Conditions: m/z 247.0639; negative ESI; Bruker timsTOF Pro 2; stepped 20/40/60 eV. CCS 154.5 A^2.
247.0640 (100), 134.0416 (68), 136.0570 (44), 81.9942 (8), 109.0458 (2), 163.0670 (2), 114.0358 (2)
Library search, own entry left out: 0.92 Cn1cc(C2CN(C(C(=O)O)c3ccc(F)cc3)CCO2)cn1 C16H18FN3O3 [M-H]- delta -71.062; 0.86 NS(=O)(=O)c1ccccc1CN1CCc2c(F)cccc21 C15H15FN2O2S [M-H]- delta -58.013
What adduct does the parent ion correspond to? [M-H]-
Candidate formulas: C11H9FN4O2 (+0.9 ppm), C7H14F2O7 (+1.7 ppm), C8H10F2N4O3 (-3.7 ppm), C6H10ClFN8 (+4.3 ppm), C14H16S2 (+7.4 ppm); 22 CHNOPSFCl formulas within 10 ppm
Neutral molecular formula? C11H9FN4O2
Groups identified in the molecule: amide, benzene ring, aryl fluoride
Molecular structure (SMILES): O=C(c1nc(=O)[nH][nH]1)N1CCc2ccc(F)cc21
Common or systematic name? 5-(6-fluoro-2,3-dihydro-1H-indole-1-carbonyl)-2,3-dihydro-1H-1,2,4-triazol-3-one
